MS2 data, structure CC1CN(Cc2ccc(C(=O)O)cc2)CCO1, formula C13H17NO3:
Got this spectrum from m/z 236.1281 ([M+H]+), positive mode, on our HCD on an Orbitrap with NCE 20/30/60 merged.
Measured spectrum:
strong (>30%): 135.044 [C8H7O2+] 236.128 [C13H18NO3+] 107.049 [C7H7O+]
medium (5-30%): 100.075 [C5H10NO+]
weak (<5%): 95.049 [C6H7O+] 79.054 [C6H7+] 77.038 [C6H5+]
